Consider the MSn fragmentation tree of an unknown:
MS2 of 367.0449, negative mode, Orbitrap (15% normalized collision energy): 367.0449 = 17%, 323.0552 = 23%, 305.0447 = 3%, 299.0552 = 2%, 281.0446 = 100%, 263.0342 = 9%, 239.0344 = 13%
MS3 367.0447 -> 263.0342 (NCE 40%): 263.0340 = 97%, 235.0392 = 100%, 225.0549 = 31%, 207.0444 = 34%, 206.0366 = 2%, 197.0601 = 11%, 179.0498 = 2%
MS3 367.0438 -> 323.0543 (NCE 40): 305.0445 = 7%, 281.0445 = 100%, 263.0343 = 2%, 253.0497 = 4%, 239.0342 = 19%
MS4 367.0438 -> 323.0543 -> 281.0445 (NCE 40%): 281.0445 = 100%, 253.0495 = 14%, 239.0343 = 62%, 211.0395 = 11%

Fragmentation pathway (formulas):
C19H11O8- -(C3H4O4)-> C16H7O4-
C19H11O8- -(CO2)-> C18H11O6- -(C2H2O)-> C16H9O5-
{"adduct": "[M-H]-", "formula": "C19H12O8", "smiles": "CC(=O)Oc1cccc2c1C(=O)c1c(OC(C)=O)cc(C(=O)O)cc1C2=O", "name": "Diacerein"}
